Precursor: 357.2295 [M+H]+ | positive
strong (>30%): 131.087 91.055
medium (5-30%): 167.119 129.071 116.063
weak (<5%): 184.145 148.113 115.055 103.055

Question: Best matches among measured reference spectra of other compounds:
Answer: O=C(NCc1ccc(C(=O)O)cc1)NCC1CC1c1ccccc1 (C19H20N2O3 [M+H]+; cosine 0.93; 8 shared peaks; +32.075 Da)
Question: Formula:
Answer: C20H28N4O2
Question: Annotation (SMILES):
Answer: c1ccccc1C(NC(=O)NC(C)(C)c1noc(C(C)(C)C)n1)C1CC1
Question: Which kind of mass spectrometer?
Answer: Bruker timsTOF Pro 2
Question: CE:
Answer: 40 eV
Question: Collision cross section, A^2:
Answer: 189.1
